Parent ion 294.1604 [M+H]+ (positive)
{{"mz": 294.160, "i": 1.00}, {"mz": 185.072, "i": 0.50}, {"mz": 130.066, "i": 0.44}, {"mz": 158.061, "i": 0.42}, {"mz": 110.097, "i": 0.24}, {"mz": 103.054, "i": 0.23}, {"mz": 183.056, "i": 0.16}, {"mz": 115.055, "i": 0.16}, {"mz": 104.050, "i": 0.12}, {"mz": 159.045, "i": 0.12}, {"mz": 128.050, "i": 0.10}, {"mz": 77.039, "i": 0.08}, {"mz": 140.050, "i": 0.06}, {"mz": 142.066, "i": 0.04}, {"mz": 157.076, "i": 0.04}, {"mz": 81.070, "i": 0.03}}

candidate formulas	C18H19N3O (+1.1 ppm), C8H17F2N9O (+2.4 ppm), C17H24ClNO (-5.2 ppm), C12H21F2N3O3 (-6.7 ppm), C13H25FNO3P (-8.5 ppm); 16 CHNOPSFCl formulas within 10 ppm
formula	C18H19N3O
precursor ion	C18H20N3O+
fragments	185.072 C11H9N2O+; 183.056 C11H7N2O+; 110.097 C7H12N+
diagnostic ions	77.039 = phenyl
smiles	O=C(c1cncnc1-c1ccccc1)N1CCC(C2CC2)C1
instrument	Bruker timsTOF Pro 2
collision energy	20/40/60 eV combined
ccs	173.4
